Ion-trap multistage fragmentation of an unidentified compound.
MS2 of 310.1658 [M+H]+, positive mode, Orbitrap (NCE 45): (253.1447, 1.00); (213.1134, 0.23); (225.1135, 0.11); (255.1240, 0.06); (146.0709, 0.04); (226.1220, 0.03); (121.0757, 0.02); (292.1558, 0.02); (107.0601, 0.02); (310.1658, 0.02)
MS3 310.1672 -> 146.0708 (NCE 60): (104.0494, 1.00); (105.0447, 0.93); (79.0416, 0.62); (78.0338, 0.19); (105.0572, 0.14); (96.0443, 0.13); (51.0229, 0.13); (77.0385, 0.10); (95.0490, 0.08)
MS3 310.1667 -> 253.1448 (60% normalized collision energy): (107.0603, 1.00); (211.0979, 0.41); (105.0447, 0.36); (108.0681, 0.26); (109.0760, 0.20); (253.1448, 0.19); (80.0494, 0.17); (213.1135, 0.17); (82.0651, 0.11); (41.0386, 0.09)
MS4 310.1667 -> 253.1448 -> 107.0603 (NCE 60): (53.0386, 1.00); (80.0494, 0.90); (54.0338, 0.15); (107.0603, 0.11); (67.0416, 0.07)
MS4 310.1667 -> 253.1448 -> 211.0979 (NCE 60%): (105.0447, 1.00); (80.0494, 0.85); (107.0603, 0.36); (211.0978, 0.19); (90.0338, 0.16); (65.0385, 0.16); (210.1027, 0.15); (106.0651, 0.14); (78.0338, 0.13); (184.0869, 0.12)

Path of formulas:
C17H20N5O+ -(C9H12N2O)-> C8H8N3+
C17H20N5O+ -(C2H3NO)-> C15H17N4+ -(C3H6)-> C12H11N4+
Question: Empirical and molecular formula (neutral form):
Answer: C17H19N5O
Question: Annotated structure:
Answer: CC1=NOC(CNc2nc(-c3cccnc3)nc3c2CCC3)C1
